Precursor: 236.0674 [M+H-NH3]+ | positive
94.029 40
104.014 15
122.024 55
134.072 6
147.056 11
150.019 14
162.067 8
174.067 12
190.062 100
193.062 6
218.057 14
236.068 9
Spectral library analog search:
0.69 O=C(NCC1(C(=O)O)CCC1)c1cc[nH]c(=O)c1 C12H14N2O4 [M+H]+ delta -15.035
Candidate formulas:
C10H12N4O4 (+3.2 ppm), C9H17ClN2O4 (-4.0 ppm), C8H14F2N4OS (+4.1 ppm), C12H19Cl2F (+7.5 ppm), C10H12F4N2O (-7.5 ppm); 17 CHNOPSFCl formulas within 10 ppm
Elemental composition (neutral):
C10H12N4O4
Determine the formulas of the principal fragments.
218.057 C10H8N3O3+; 190.062 C9H8N3O2+; 122.024 C6H4NO2+; 104.014 C6H2NO+; 94.029 C5H4NO+
Output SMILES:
NC(=O)NCCNC(=O)c1cccc(C(=O)O)n1
What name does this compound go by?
6-{[2-(carbamoylamino)ethyl]carbamoyl}pyridine-2-carboxylic acid
Instrument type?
Bruker timsTOF Pro 2
Energy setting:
20/40/60 eV combined
